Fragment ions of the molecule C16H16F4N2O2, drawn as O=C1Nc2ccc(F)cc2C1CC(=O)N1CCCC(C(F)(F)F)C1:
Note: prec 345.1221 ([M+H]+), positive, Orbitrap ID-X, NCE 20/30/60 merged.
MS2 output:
minor (<5%): 136.056 [C8H7FN+]; 149.060 [C9H9O2+]; 44.050 [C2H6N+]; 121.029 [C7H5O2+] | intermediate (5-30%): 345.122 [C16H17F4N2O2+]; 146.040 [C9H5FN+]; 192.046 [C10H7FNO2+] | dominant (>30%): 164.051 [C9H7FNO+]; 154.084 [C6H11F3N+]
